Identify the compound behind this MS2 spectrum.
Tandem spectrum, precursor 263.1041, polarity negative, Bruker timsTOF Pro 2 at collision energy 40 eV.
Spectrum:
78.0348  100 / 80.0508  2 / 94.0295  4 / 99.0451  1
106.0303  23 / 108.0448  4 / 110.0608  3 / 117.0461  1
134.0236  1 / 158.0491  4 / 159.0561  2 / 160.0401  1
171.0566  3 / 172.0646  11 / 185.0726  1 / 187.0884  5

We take [M-H]-, so the intact neutral weighs 263.1041 + 1.0073 = 264.1114 Da.
Elemental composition C13H16N2O4 (+1.4 ppm, RDBE 7), picked from 17 formulas within 10 ppm.
Fragments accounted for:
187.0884 C11H11N2O-, loss of C2H4O3
172.0646 C10H8N2O-, loss of C3H7O3
158.0491 C9H6N2O-, loss of C4H9O3
108.0448 C6H6NO-, loss of C7H9NO3
106.0303 C6H4NO-, loss of C7H11NO3
94.0295 C5H4NO-, loss of C8H11NO3
78.0348 C5H4N-, loss of C8H11NO4
Rough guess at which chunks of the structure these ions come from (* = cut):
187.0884 *c1ncccc1C(=O)NC(*)(C)C1CC1
108.0448 *c1cccnc1OC
106.0303 *c1cccnc1OC
94.0295 *Oc1ncccc1*
Final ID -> COc1ncccc1C(=O)NC(C)(C(=O)O)C1CC1 | C13H16N2O4
